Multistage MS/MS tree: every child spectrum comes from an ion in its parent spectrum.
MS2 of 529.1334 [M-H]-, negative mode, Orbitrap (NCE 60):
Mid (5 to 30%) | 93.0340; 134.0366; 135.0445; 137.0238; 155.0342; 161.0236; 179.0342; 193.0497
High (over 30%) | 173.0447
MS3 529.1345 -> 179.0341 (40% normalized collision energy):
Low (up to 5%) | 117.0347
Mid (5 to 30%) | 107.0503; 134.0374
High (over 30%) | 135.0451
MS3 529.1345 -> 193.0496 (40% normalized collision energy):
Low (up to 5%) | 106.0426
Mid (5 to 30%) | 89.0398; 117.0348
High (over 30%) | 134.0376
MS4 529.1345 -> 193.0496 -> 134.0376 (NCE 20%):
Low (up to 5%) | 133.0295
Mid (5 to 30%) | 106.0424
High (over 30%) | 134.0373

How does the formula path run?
C26H25O12- -(C17H18O8)-> C9H7O4-
C26H25O12- -(C16H16O8)-> C10H9O4- -(C2H3O2)-> C8H6O2-
What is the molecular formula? C26H26O12
What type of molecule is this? Organooxygen compounds
Molecular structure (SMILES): COc1cc(C=CC(=O)OC2CC(O)(C(=O)O)CC(O)C2OC(=O)C=Cc2ccc(O)c(O)c2)ccc1O
Can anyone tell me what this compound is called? 4-Caffeoyl-5-feruloylquinic acid
Give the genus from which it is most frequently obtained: Coffea
